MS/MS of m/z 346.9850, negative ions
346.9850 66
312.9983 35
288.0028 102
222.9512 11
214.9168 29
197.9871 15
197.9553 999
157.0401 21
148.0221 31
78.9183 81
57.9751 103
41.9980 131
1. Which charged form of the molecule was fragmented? [M-H]-
2. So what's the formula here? C15H13BrN2OS
3. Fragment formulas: 197.9553 C7H5BrNO-, 148.0221 C8H6NS-, 78.9183 Br-, 57.9751 CNS-, 41.9980 CNO-
4. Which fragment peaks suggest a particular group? 78.9183 = bromide; 41.9980 = cyanate
5. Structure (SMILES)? O=C(NC(=S)NCc1ccccc1)c1ccc(Br)cc1
6. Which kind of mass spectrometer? Orbitrap ID-X
7. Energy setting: NCE 20/30/60 merged
